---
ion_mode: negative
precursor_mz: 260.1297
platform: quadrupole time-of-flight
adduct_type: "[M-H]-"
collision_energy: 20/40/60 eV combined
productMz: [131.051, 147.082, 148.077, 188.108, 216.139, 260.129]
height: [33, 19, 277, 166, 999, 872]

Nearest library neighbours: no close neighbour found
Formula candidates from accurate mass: C8H19N7OS (-0.8 ppm), C15H19NO3 (+1.8 ppm), C13H21F2NS (+2.7 ppm); 9 CHNOPSFCl formulas within 10 ppm
Neutral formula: C15H19NO3
Peak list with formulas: 216.139 C14H18NO-; 188.108 C12H14NO-; 148.077 C9H10NO-
Functional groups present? carboxylic acid; amide; benzene ring
Can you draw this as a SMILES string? CC1(NC(=O)CCc2ccc(C(=O)O)cc2)CCC1
